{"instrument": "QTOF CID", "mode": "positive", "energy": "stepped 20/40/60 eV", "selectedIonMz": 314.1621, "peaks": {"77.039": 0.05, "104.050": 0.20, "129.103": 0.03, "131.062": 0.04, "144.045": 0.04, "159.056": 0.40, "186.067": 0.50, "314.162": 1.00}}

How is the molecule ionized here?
[M+H]+
Anyone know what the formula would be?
C16H19N5O2
Best-matching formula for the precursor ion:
C16H20N5O2+
Top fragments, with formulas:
186.067 C10H8N3O+; 144.045 C9H6NO+; 104.050 C7H6N+; 77.039 C6H5+
functional_groups:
amide, lactam, benzene ring, piperazine
Which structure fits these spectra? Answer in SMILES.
c1c(C)ccc(-n2cnnc2)c1C(=O)N1CC(=O)N(C)C(C)C1
